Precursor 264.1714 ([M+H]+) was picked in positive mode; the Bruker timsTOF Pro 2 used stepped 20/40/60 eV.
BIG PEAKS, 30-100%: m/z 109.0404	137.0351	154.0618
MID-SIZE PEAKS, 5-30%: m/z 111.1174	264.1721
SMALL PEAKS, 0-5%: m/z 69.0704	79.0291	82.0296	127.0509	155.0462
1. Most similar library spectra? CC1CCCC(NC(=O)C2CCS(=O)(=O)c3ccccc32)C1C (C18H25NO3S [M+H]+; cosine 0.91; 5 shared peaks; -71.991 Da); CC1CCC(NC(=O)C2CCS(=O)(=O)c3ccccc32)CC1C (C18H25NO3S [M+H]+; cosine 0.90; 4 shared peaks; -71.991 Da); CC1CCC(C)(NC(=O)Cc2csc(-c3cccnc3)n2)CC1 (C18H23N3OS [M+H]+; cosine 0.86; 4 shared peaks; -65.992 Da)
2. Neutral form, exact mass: 263.1634
3. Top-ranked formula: C14H21N3O2
4. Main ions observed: 154.0618 C6H8N3O2+, 137.0351 C6H5N2O2+, 109.0404 C5H5N2O+
5. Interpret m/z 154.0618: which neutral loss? C8H14
6. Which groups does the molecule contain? amide; methoxy
7. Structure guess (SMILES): COc1cncc(C(=O)NC2C(C)CCCC2C)n1
